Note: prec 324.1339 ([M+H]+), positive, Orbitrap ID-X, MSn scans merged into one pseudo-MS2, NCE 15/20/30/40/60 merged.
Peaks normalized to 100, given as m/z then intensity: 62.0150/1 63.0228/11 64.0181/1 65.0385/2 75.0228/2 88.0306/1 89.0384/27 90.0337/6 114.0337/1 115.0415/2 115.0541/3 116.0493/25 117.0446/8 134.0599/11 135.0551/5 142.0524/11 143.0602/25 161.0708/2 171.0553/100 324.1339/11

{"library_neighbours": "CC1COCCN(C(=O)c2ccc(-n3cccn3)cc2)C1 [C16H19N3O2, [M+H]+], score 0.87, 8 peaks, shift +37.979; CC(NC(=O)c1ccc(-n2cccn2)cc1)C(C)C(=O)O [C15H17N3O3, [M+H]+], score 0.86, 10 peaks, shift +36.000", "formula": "C18H17N3O3", "rdbe": "12", "smiles": "COc1ccc(NC(=O)c2ccc(-n3cccn3)cc2)c(OC)c1"}
